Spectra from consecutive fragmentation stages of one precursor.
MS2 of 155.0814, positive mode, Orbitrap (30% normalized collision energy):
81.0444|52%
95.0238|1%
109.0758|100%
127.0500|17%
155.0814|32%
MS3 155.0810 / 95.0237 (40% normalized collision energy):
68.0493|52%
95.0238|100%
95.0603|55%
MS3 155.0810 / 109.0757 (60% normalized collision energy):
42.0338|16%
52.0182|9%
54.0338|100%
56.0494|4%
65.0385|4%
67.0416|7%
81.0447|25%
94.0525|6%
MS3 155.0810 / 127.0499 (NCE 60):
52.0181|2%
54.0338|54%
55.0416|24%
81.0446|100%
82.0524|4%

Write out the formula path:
C7H11N2O2+, minus C3H8O gives C4H3N2O+
C7H11N2O2+, minus CH2O2 gives C6H9N2+
C7H11N2O2+, minus C2H4 gives C5H7N2O2+
- What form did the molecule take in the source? [M+H]+
- Formula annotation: C7H10N2O2
- Molecular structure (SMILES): CCn1cc(CC(=O)O)cn1
- Name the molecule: 2-(1-ethyl-1H-pyrazol-4-yl)acetic acid
